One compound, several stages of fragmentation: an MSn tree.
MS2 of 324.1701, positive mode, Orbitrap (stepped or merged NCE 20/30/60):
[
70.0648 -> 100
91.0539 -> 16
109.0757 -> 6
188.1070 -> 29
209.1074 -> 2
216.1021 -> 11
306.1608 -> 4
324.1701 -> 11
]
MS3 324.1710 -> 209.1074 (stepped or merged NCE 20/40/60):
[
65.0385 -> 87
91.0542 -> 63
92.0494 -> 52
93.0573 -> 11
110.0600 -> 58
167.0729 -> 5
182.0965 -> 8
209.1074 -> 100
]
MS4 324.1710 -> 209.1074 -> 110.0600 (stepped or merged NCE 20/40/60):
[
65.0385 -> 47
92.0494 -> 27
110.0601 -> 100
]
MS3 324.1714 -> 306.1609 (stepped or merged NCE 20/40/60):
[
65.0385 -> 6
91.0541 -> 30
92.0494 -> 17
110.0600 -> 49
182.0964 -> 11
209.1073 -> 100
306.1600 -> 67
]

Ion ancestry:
C19H22N3O2+ -(H2O)-> C19H20N3O+
Q: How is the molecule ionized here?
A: [M+H]+
Q: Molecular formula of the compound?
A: C19H21N3O2
Q: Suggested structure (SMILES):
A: Cc1cccc(NC(=O)C2CCCN2C(=O)Cc2ccccc2)n1
